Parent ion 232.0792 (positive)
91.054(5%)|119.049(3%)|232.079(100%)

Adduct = [M]+
Formula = C13H14NOS+
Fragments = 91.054 C7H7+
Name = Alagebrium
Smiles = Cc1sc[n+](CC(=O)c2ccccc2)c1C
Instrument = Orbitrap ID-X
Collision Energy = NCE 20
